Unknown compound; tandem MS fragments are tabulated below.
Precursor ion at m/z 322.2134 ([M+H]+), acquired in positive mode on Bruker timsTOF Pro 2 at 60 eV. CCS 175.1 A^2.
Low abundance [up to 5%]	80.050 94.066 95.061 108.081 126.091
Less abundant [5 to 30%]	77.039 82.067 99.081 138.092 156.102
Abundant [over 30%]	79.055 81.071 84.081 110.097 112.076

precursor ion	C17H28N3O3+
formula	C17H27N3O3
groups	amide, pyrrolidine, pyrazole
smiles	CC(OCC1CCCCO1)C(=O)N1CCCC1Cn1cccn1
